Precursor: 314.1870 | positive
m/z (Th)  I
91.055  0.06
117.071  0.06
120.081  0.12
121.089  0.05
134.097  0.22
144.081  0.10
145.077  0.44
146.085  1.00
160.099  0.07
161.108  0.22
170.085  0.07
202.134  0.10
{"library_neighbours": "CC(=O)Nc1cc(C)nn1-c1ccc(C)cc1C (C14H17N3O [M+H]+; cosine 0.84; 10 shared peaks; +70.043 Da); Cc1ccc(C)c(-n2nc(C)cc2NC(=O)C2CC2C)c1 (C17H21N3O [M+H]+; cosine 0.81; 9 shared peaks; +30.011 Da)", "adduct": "[M+H]+", "formula": "C18H23N3O2", "fragments": "202.134 C12H16N3+, 170.085 C11H10N2+, 91.055 C7H7+", "smiles": "Cc1cc(C)cc(-n2nc(C)cc2NC(=O)C2CCOCC2)c1", "instrument": "Bruker timsTOF Pro 2", "collision_energy": "60 eV", "ccs": "178.9"}
